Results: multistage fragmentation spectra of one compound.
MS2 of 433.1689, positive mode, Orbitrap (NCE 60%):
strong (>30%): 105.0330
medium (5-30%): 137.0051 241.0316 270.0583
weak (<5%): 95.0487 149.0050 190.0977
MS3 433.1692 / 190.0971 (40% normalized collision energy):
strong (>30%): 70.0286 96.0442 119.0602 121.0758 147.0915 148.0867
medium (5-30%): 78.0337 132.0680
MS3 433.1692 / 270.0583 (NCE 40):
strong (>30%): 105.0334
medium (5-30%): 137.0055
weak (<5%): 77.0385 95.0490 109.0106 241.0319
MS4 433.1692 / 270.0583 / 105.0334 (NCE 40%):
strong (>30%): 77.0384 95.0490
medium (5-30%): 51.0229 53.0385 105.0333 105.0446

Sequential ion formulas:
C24H25N4O2S+, minus C14H13NOS gives C10H12N3O+
C24H25N4O2S+, minus C9H13N3 gives C15H12NO2S+, minus C8H7NOS gives C7H5O+
adduct: [M+H]+
formula: C24H24N4O2S
smiles: c1c(C(=O)N2CCN(c3ccccn3)CC2)sc2c1CN(C(=O)c1ccccc1)CC2
name: 1-{5-BENZOYL-4H,5H,6H,7H-THIENO[3,2-C]PYRIDINE-2-CARBONYL}-4-(PYRIDIN-2-YL)PIPERAZINE
